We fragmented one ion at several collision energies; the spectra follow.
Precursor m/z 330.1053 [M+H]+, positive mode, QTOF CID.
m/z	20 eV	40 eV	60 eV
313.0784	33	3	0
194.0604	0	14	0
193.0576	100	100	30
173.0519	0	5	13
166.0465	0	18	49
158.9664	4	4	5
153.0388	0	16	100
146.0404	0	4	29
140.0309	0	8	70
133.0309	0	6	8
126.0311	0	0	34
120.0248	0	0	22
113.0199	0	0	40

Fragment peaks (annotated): 313.0784 C17H11F2N2O2+; 193.0576 C10H7F2N2+; 146.0404 C9H5FN+; 113.0199 C6H3F2+. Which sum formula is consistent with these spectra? C17H13F2N3O2. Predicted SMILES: NC(=O)c1ccccc1OCc1ccn(-c2ccc(F)cc2F)n1.
